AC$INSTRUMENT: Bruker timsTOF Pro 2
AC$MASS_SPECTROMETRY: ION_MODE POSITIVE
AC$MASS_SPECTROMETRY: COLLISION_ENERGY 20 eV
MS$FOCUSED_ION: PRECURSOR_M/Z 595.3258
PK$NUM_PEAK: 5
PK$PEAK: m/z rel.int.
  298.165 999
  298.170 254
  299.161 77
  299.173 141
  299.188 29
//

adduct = [2M+H]+
neutral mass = 297.1590
formula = C16H19N5O
